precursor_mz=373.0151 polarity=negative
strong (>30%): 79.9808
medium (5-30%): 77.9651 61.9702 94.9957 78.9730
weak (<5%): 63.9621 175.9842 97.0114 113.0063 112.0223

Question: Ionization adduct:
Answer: [M+HCOO]-
Question: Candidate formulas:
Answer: C16H10ClN2O2P (+0.2 ppm), C10H11F3N2O3S2 (+1.8 ppm), C6H15Cl2FN4O4S (-1.9 ppm), C10H11F2O8P (+2.9 ppm); 57 CHNOPSFCl formulas within 5 ppm
Question: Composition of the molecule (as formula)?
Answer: C10H11F3N2O3S2
Question: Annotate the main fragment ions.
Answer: 79.9808 H2NO2S-, 77.9651 NO2S-, 61.9702 NOS-
Question: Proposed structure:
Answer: NS(=O)(=O)c1ccc(CC(=O)NC2(C(F)(F)F)CC2)s1
Question: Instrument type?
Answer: Orbitrap ID-X
Question: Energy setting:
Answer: NCE 60%
